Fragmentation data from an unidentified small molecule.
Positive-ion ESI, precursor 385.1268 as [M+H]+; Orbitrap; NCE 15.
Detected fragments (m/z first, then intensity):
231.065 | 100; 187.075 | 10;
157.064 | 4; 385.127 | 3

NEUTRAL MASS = 384.1209
FORMULA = C21H20O7
CLASS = Lignan lactones
SMILES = c12cc3c(cc1OCO2)C(c1cc(OC)c(O)c(OC)c1)C1C(=O)OCC1C3
NAME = 4'-Demethyldeoxypodophyllotoxin
